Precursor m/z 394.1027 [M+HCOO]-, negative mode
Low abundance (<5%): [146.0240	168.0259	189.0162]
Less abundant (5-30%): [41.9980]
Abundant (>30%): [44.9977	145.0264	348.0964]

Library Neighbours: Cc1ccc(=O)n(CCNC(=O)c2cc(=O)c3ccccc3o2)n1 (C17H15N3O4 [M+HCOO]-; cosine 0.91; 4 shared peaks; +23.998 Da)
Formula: C17H14F3N3O2
Precursor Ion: C18H15F3N3O4-
Fragments: 348.0964 C17H13F3N3O2-, 145.0264 C7H4F3-, 41.9980 CNO-
Smiles: Cn1nccc1-c1ccc(CNC(=O)c2ccccc2C(F)(F)F)o1
Instrument: Orbitrap ID-X
Collision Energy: merged NCE 15/20/60
